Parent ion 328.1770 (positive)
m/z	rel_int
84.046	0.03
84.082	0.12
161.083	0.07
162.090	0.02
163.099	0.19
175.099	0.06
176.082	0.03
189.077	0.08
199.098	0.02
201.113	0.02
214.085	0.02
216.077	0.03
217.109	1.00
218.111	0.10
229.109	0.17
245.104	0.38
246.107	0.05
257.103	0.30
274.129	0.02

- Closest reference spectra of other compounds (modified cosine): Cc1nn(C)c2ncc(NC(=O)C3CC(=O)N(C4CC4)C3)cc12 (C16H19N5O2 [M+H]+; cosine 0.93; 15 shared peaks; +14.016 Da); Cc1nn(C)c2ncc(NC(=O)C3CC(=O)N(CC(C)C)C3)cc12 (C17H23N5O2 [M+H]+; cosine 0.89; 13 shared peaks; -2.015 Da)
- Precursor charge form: [M+H]+
- Formula: C17H21N5O2
- Formula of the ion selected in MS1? C17H22N5O2+
- Give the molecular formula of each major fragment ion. 257.103 C13H13N4O2+, 245.104 C12H13N4O2+, 229.109 C12H13N4O+, 217.109 C11H13N4O+, 163.099 C8H11N4+
- Which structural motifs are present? amide, lactam, pyridine, pyrazole
- What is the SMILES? Cc1nn(C)c2ncc(NC(=O)C3CC(=O)N(CC4CC4)C3)cc12
- Instrument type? Bruker timsTOF Pro 2
- Energy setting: 40 eV
- CCS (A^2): 183.9
